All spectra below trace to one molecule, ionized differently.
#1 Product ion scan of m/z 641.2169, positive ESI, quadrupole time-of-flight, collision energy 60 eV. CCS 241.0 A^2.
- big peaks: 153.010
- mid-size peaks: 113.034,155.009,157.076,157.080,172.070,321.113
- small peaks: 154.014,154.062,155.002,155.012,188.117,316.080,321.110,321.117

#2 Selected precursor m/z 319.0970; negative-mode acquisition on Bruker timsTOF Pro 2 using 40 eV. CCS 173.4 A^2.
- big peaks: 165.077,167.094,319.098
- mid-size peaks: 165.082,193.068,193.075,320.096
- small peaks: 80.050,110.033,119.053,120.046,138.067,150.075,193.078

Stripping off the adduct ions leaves 320.1048 from 641.2169 as [2M+H]+; 320.1043 from 319.0970 as [M-H]-.
Q: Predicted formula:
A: C15H17ClN4O2
Q: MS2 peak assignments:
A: from the [2M+H]+ precursor, 153.010 C8H6ClO+
Q: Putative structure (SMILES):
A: O=C(c1ccc(C)cc1Cl)N1CCCC(c2nc(=O)[nH][nH]2)C1
